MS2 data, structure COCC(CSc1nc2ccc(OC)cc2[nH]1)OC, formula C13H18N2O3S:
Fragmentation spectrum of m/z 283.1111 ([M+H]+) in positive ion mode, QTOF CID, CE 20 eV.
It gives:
103.076 0.02
179.028 0.39
181.044 0.26
195.059 0.06
219.059 0.04
251.086 0.26
283.112 1.00
Ion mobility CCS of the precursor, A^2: 163.1
